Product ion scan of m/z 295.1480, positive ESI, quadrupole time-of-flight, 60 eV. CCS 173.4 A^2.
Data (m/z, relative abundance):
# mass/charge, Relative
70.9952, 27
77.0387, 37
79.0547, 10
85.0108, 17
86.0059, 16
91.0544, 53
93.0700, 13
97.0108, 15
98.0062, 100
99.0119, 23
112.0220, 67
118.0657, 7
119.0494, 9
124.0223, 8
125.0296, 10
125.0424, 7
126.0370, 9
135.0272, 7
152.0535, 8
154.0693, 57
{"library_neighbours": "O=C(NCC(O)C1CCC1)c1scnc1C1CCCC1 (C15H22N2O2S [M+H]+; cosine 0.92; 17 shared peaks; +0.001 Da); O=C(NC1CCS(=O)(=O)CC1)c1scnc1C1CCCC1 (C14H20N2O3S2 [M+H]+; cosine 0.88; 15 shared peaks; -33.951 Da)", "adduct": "[M+H]+", "formula": "C15H22N2O2S", "smiles": "O=C(NCC(CO)C1CC1)c1scnc1C1CCCC1", "name": "4-cyclopentyl-N-(2-cyclopropyl-3-hydroxypropyl)-1,3-thiazole-5-carboxamide"}
